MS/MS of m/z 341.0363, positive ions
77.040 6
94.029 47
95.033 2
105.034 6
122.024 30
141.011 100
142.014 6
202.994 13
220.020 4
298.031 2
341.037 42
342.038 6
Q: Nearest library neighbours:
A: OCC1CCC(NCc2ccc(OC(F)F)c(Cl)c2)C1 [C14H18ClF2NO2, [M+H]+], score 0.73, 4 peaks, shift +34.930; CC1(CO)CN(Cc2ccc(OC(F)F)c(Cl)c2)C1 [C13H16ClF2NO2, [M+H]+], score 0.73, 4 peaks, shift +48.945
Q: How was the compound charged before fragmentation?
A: [M+H]+
Q: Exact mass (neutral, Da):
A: 340.0285
Q: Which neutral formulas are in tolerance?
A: C14H13ClN2O4S (+1.7 ppm), C19H10ClFO3 (-3.6 ppm), C10H12ClF2N4O3P (-3.9 ppm); 134 CHNOPSFCl formulas within 10 ppm
Q: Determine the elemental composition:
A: C14H13ClN2O4S
Q: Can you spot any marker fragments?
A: 77.040 = phenyl
Q: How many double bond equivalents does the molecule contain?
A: 9
Q: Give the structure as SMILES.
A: CS(=O)(=O)c1ccc(CNC(=O)c2ncccc2O)cc1Cl
Q: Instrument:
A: Bruker timsTOF Pro 2
Q: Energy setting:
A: 20/40/60 eV combined
Q: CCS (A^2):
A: 185.5
